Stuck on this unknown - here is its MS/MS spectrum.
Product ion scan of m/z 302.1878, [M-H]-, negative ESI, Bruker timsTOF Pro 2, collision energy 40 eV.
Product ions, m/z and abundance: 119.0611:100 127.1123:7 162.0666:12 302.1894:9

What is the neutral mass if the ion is [M-H]-? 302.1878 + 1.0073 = 303.1951 Da.
10 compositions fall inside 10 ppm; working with C17H25N3O2 (+1.3 ppm; RDBE 7).
Key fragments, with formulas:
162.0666 C8H8N3O-, loss of C9H16O
127.1123 C8H15O-, loss of C9H9N3O
119.0611 C7H7N2-, loss of C10H17NO2
Annotation: CC(C)(CNC(=O)c1cnc(C2CC2)nc1)C1(O)CCCC1, C17H25N3O2
